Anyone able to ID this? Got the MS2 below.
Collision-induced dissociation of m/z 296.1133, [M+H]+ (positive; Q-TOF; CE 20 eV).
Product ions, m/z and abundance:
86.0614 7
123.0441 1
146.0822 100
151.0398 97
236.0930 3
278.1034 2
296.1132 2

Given [M+H]+, one obtains M = 296.1133 - 1.0073 = 295.1060 Da.
Accurate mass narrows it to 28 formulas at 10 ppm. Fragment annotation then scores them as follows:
C14H17NO6 +1.5 ppm, 100%
C15H13N5O2 -3.1 ppm, 100%
C12H14FN5O3 -6.9 ppm, 100%
C13H18N3O3P -8.7 ppm, 98%
C14H17NO6 or C15H13N5O2? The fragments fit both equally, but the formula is C14H17NO6 (+1.5 ppm, RDBE 7).
Working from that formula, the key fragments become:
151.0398 C8H7O3+, loss of C6H11NO3
146.0822 C6H12NO3+, loss of C8H6O3
86.0614 C4H8NO+, loss of C10H10O5
The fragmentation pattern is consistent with COc1ccc(O)c(C(=O)N2CCOCC2CC(=O)O)c1, formula C14H17NO6.
